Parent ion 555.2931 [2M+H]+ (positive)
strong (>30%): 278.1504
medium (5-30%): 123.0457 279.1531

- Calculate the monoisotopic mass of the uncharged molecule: 277.1426
- Formula: C14H19N3O3
- Which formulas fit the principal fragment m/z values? 278.1504 C14H20N3O3+, 123.0457 C7H7O2+
- What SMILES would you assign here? C1CN(C(=O)c2ccoc2CC)CC2NC(=O)N(C)C12
- Title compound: (3aR,7aS)-5-(2-ethylfuran-3-carbonyl)-1-methyl-octahydro-1H-imidazo[4,5-c]pyridin-2-one
- Instrument: Bruker timsTOF Pro 2
- Energy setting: 20 eV
- CCS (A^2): 221.7
